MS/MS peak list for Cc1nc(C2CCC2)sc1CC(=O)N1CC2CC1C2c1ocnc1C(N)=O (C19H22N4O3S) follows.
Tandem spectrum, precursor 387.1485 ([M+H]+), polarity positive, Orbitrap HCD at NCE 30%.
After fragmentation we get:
high (30-100%): 151.0502, 166.0686, 194.0637, 194.0924
mid (5-30%): 108.0444, 177.0660, 387.1485
low (0-5%): 133.0886, 138.0373, 149.0420, 152.0343, 166.0326
